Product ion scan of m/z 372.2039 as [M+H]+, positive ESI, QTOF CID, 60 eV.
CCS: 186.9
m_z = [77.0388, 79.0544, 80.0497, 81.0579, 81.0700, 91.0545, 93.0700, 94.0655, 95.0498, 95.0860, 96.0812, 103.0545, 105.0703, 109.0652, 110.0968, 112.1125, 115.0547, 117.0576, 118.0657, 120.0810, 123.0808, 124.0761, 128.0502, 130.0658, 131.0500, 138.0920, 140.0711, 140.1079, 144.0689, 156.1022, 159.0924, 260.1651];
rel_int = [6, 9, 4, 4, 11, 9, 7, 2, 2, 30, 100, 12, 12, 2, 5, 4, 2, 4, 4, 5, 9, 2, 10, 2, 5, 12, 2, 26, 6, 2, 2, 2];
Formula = C19H25N5O3
Groups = carboxylic acid, amide, benzene ring, piperidine
Smiles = Cc1nnnn1C(Cc1ccccc1)C(=O)N1CCCC(CCC(=O)O)C1
Name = 3-{1-[2-(5-methyl-1H-1,2,3,4-tetrazol-1-yl)-3-phenylpropanoyl]piperidin-3-yl}propanoic acid
